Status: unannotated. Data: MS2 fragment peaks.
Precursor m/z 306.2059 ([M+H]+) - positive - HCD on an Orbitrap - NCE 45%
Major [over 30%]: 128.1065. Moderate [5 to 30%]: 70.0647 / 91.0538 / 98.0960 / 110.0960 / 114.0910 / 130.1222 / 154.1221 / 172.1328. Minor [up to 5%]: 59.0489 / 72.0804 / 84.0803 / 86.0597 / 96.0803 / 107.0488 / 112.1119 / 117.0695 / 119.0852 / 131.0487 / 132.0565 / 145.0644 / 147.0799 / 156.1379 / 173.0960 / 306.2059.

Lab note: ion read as [M+H]+, so M = 306.2059 - 1.0073 = 305.1986 Da.
6 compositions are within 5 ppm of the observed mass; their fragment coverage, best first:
C18H27NO3 -1.5 ppm, 98%
C12H28N5O2P +1.8 ppm, 87%
C11H24FN7O2 +3.5 ppm, 87%
C13H28ClN5O +1.3 ppm, 79%
C11H27N7OS -3.8 ppm, 78%
The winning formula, C18H27NO3, shows a -1.5 ppm deviation and RDBE 6.
With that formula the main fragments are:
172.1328 C9H18NO2+, loss of C9H10O
154.1221 C9H16NO+, loss of C9H12O2
130.1222 C7H16NO+, loss of C11H12O2
128.1065 C7H14NO+, loss of C11H14O2
114.0910 C6H12NO+, loss of C12H16O2
110.0960 C7H12N+, loss of C11H16O3
98.0960 C6H12N+, loss of C12H16O3
91.0538 C7H7+, loss of C11H21NO3; benzyl/tropylium
70.0647 C4H8N+, loss of C14H20O3
Substructure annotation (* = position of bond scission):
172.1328 *CC(O)CN1CC(C)OC(C)C1
154.1221 *CC(*)CN1CC(C)OC(C)C1
130.1222 *CN1CC(C)OC(C)C1
128.1065 *CN1CC(C)OC(C)C1
It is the C18H27NO3 compound drawn as C=CCc1ccccc1OCC(O)CN1CC(C)OC(C)C1.
